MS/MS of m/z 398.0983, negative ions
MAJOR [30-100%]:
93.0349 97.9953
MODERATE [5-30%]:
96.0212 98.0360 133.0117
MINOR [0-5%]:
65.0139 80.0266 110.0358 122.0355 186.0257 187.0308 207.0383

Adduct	[M-H]-
Neutral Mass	399.1053
Formula	C20H18FN3O3S
Smiles	O=C(COc1ccccc1)NCC(=O)Nc1ncc(Cc2ccccc2F)s1
Instrument	Bruker timsTOF Pro 2
Collision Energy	60 eV
Ccs	199.9
